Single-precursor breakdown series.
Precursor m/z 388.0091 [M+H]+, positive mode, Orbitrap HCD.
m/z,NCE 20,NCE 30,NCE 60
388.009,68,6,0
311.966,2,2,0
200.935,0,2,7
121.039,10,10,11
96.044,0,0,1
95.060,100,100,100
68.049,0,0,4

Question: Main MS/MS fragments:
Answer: 121.039 C6H5N2O+, 95.060 C5H7N2+
Question: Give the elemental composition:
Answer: C17H11BrFN3O2
Question: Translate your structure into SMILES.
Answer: Fc1cccc(Br)c1C(=O)c1c[nH]c(C(=O)Nc2cccnc2)c1
Question: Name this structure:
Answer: ERK5-IN-2
